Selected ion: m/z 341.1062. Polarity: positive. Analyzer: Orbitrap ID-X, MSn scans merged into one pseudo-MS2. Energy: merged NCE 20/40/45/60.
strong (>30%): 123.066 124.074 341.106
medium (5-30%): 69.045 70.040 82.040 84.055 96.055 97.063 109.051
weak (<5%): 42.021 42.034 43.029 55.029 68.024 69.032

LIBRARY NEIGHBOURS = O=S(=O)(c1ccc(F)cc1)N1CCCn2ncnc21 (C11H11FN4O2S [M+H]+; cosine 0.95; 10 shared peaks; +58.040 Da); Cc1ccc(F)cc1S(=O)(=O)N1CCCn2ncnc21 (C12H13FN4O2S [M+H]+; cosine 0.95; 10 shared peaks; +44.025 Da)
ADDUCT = [M+H]+
FORMULA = C17H16N4O2S
SMILES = O=S(=O)(c1cccc(-c2ccccc2)c1)N1CCCn2ncnc21
